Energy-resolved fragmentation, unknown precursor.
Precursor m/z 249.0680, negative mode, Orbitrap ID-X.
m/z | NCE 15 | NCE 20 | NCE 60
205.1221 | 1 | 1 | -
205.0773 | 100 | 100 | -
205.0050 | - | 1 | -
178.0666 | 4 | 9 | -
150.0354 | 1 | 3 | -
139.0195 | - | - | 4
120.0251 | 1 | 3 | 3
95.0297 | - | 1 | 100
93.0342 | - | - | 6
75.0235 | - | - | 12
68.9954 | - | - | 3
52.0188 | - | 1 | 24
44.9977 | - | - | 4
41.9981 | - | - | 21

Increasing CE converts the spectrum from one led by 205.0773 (C11H10FN2O-) to one led by 95.0297 (C6H4F-).
Question: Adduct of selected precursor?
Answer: [M-H]-
Question: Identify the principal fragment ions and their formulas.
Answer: 205.0773 C11H10FN2O-; 95.0297 C6H4F-; 75.0235 C6H3-; 52.0188 C3H2N-; 41.9981 CNO-
Question: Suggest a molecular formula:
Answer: C12H11FN2O3
Question: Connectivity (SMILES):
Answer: O=C(O)C1=NN(Cc2ccc(F)cc2)C(=O)CC1
Question: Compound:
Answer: 1-[(4-fluorophenyl)methyl]-6-oxo-1,4,5,6-tetrahydropyridazine-3-carboxylic acid
